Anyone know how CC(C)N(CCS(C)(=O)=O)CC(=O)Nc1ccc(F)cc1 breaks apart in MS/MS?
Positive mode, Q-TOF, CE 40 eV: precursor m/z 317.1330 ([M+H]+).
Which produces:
Mass	INTENSITY [%]
78.9843	5
107.0167	10
124.0560	2
136.0432	100
138.0397	5
178.0899	5
